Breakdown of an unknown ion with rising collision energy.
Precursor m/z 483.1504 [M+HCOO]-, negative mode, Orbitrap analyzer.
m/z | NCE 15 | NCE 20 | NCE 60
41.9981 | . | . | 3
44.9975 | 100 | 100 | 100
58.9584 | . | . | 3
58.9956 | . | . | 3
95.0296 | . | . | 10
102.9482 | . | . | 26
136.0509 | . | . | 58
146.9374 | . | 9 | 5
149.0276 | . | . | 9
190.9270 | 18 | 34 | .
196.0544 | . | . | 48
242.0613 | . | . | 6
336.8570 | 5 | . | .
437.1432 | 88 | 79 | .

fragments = 437.1432 C23H22FN4O2S-; 196.0544 C8H10N3OS-; 136.0509 C6H6N3O-
formula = C23H23FN4O2S
class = Benzene and substituted derivatives / Benzoic acids and derivatives
smiles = CC(NC(=O)c1ccc(Oc2nccnc2N2CCSCC2)cc1)c1ccc(F)cc1
